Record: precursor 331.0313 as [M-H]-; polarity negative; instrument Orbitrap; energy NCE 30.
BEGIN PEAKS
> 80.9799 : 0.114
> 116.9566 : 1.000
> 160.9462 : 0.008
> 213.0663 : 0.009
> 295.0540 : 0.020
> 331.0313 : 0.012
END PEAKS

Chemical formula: C16H13ClN2O2S. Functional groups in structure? amide; benzene ring; thiophene; aryl chloride. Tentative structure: Cc1coc(-c2cc(NC(=O)c3ccc(Cl)s3)ccc2C)n1.
